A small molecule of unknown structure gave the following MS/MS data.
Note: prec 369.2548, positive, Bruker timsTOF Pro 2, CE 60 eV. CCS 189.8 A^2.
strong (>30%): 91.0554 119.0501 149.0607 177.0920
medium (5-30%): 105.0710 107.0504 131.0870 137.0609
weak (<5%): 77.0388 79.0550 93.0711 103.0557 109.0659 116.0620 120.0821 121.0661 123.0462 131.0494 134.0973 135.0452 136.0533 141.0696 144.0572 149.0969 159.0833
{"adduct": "[M+H]+", "formula": "C23H32N2O2", "smiles": "CC(NCc1ccccc1CN(C)C(C)C)c1ccc2c(c1)OCCCO2"}
